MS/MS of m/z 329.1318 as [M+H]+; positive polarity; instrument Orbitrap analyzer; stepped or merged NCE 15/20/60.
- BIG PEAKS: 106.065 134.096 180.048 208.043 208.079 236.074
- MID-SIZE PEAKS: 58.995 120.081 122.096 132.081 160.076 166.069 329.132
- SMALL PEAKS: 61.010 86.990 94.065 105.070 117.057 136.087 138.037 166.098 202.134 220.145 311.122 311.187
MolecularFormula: C18H20N2O2S
Structure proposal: Cc1ccc(NC(=O)CSCC(=O)Nc2ccccc2)c(C)c1
